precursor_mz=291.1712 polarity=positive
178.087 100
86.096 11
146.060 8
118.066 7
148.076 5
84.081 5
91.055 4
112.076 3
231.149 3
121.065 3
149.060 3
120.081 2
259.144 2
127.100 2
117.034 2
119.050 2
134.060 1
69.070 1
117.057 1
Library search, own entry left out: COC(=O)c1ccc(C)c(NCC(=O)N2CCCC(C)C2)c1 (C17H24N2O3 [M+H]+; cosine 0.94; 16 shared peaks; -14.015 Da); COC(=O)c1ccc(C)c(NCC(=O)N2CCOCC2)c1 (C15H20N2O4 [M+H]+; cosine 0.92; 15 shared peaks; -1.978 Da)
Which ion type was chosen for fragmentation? [M+H]+
Formula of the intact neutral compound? C16H22N2O3
Interpreted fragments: 178.087 C10H12NO2+, 146.060 C9H8NO+, 86.096 C5H12N+
Which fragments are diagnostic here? 84.081 = tetrahydropyridinium (piperidine type)
Canonical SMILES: COC(=O)c1ccc(C)c(NCC(=O)N2CCCCC2)c1
Which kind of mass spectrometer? Bruker timsTOF Pro 2
Which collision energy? 40 eV
CCS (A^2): 170.3
